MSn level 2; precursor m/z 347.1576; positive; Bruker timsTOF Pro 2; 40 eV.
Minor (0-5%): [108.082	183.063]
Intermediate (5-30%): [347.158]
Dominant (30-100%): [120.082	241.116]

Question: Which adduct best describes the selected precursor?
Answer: [M+H]+
Question: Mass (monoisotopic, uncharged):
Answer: 346.1493
Question: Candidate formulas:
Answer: C19H20F2N2O2 (+3.0 ppm), C9H18F4N8O2 (+4.2 ppm), C18H22N2O5 (-7.4 ppm); 66 CHNOPSFCl formulas within 10 ppm
Question: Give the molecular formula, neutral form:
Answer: C19H20F2N2O2
Question: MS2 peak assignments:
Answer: 241.116 C12H15F2N2O+
Question: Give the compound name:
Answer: rac-(2R,3R)-2-(difluoromethyl)-N-[(4,6-dimethylpyridin-3-yl)methyl]-3,4-dihydro-2H-1-benzopyran-3-carboxamide
Question: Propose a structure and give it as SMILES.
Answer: Cc1cc(C)c(CNC(=O)C2Cc3ccccc3OC2C(F)F)cn1
